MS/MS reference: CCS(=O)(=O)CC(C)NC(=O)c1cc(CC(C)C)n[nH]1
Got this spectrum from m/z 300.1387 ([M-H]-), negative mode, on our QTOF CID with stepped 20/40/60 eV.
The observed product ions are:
166.0982 (999), 78.9848 (63), 92.9991 (56), 93.0021 (51), 63.9620 (23)
CCS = 185.6
